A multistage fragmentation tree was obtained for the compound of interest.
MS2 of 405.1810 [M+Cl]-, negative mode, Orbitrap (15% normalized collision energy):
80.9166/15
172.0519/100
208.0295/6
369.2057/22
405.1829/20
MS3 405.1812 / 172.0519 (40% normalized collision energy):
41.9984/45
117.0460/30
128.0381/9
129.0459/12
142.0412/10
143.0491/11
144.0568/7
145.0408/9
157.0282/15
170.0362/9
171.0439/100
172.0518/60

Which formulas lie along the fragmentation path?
C19H26ClN6O2-, minus C10H20ClN3O gives C9H6N3O-
Formula: C19H26N6O2
Smiles: C(C)N1CCN(C2CCN(C(=O)Nc3ccc(C)c4cn[nH]c34)CC2)C1=O
